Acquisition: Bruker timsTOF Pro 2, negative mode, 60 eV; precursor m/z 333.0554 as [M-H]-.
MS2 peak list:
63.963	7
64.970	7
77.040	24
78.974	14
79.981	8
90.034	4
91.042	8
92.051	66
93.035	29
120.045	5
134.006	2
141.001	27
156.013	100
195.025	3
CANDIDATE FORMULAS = C15H14N2O5S (+1.0 ppm), C17H11N4O2P (+2.1 ppm), C13H11FN6O2S (-6.4 ppm); 102 CHNOPSFCl formulas within 10 ppm
FORMULA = C15H14N2O5S
GROUPS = carboxylic acid, amide, sulfonamide, benzene ring
SMILES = NC(=O)c1cccc(CNS(=O)(=O)c2ccc(C(=O)O)cc2)c1
NAME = 4-{[(3-carbamoylphenyl)methyl]sulfamoyl}benzoic acid
